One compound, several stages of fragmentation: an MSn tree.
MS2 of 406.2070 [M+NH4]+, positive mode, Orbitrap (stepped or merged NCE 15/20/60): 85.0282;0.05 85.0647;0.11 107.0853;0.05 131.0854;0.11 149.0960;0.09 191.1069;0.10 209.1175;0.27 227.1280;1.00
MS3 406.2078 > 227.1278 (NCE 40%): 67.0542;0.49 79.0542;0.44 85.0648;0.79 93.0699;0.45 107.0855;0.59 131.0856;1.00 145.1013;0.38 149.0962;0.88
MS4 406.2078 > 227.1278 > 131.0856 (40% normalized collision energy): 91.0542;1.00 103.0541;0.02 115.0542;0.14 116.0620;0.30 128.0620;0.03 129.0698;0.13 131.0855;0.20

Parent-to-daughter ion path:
C18H32NO9+ -(C6H13NO5)-> C12H19O4+ -(C2H8O4)-> C10H11+
Which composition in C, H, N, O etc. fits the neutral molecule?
C18H28O9
What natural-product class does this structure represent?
Fatty acids; Fatty acyl glycosides; Fatty acyl glycosides of mono- and disaccharides
Canonical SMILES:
O=C(O)CC1CCC(=O)C1CC=CCCOC1OC(CO)C(O)C(O)C1O
